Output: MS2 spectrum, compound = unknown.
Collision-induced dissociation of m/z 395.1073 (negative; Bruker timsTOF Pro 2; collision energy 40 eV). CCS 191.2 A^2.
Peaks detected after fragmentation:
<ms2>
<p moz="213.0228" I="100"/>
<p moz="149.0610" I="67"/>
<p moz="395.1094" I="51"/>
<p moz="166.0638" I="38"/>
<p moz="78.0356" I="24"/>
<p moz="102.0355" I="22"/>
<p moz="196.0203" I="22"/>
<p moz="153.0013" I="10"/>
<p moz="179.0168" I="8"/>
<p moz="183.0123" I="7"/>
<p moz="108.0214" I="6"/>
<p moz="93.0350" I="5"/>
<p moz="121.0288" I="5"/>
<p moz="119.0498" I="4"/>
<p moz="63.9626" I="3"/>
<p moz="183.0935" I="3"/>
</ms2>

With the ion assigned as [M-H]-, the free molecule has mass 395.1073 + 1.0073 = 396.1146.
Mass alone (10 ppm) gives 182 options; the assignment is C21H20N2O4S, error +0.5 ppm, RDBE 13.
Diagnostic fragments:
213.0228 C9H9O4S-, loss of C12H10N2
153.0013 C7H5O2S-, loss of C14H14N2O2
149.0610 C9H9O2-, loss of C12H10N2O2S
102.0355 C7H4N-, loss of C14H15NO4S
78.0356 C5H4N-, loss of C16H15NO4S
Substructure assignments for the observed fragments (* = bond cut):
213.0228 *S(=O)(=O)c1ccc2c(c1)OCCCO2
149.0610 *c1ccc2c(c1)OCCCO2
102.0355 *NC(*)c1ccccc1
78.0356 *c1ccncc1
What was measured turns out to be O=S(=O)(NC(c1ccccc1)c1ccncc1)c1ccc2c(c1)OCCCO2, i.e. C21H20N2O4S.
